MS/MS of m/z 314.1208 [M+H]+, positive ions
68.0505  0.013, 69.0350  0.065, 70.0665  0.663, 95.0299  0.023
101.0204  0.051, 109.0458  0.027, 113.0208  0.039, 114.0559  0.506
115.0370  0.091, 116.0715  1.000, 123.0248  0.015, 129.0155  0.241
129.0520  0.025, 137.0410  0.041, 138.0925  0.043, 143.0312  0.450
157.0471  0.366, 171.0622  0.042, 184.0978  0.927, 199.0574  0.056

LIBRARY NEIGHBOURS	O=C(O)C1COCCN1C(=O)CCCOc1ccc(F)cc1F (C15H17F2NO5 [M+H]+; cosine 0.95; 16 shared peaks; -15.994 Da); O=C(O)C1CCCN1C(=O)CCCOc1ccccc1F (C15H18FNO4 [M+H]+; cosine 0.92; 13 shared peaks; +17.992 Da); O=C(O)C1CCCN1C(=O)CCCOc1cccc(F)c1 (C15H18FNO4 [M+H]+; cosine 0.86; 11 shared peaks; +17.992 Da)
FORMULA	C15H17F2NO4
GROUPS	carboxylic acid; amide; benzene ring; pyrrolidine; aryl fluoride
SMILES	O=C(O)C1CCCN1C(=O)CCCOc1ccc(F)cc1F
INSTRUMENT	Bruker timsTOF Pro 2
COLLISION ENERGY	40 eV
CCS	168.9
